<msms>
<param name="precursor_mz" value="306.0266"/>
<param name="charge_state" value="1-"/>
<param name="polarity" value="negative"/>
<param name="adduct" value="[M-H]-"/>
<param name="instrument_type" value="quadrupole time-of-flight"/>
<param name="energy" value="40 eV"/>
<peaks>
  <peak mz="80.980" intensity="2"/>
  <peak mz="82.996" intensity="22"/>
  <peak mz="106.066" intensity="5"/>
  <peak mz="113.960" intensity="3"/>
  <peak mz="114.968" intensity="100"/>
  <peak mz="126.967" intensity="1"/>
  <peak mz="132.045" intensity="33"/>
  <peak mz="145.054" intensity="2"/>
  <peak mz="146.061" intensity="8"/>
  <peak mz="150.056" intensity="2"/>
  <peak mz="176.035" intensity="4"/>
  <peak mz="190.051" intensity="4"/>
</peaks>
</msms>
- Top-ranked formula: C14H13NO3S2
- Give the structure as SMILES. Cc1cc(C(=O)O)ccc1NC(=O)CSc1cccs1
